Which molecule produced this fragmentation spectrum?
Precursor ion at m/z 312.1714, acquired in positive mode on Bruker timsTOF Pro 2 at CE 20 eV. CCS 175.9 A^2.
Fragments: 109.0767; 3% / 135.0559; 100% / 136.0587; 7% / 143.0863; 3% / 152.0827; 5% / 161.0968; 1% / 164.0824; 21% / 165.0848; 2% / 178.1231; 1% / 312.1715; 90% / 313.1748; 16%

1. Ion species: [M+H]+
2. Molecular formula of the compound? C18H21N3O2
3. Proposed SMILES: Cc1ccc(NC(=O)NCC2CCOC2c2ccccc2)cn1
